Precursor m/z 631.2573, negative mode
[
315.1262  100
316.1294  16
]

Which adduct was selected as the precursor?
[2M-H]-
What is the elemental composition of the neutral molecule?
C16H17FN4O2
MS2 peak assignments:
315.1262 C16H16FN4O2-
Which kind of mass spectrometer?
Bruker timsTOF Pro 2
CE:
40 eV
Collision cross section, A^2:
288.3
